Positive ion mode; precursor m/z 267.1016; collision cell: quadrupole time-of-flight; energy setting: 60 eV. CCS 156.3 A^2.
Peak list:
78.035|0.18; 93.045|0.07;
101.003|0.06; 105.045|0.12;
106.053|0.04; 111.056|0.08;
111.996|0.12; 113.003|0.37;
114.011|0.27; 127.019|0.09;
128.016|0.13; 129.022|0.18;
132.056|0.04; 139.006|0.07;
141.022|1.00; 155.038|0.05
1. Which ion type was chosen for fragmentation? [M+H]+
2. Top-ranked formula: C12H15ClN4O
3. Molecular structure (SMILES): c1nccc(N2CCC3C(C2)NC(=O)N3C)c1Cl
